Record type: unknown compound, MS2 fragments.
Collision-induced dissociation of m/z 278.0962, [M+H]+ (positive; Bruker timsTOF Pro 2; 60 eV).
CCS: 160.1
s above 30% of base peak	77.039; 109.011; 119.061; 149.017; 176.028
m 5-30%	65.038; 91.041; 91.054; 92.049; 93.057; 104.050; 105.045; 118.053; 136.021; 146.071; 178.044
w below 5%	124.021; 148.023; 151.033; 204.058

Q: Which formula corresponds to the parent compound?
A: C13H15N3O2S
Q: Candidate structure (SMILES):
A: CCOC(=O)C(C)Sc1ncn(-c2ccccc2)n1
